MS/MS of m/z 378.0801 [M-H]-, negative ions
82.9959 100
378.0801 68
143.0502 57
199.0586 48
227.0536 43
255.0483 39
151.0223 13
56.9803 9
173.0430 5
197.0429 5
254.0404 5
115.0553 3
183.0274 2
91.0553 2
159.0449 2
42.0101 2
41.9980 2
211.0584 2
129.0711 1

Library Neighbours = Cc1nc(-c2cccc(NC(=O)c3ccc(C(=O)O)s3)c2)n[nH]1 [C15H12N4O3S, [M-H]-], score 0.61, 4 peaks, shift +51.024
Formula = C21H17NO4S
Fragments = 255.0483 C15H11O2S-; 227.0536 C14H11OS-; 199.0586 C13H11S-; 143.0502 C10H7O-; 82.9959 C4H3S-
Smiles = Cc1ccc(C(O)=C2C(=O)C(=O)N(Cc3ccco3)C2c2cccs2)cc1
Instrument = Orbitrap ID-X, MSn scans merged into one pseudo-MS2
Collision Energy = merged NCE 20/40/45/60
